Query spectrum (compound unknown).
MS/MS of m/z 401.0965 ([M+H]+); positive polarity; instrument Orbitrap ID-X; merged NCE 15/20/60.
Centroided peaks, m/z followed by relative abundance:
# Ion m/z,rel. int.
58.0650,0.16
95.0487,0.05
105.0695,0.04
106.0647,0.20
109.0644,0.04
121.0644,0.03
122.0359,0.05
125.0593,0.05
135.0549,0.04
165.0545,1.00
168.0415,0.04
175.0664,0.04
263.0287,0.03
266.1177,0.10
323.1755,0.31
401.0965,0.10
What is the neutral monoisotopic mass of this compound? 400.0893. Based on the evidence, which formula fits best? C20H17FN2O4S. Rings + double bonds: 13. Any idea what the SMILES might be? COc1ccc(OC)c(C(=O)CSc2nccn(-c3cccc(F)c3)c2=O)c1.
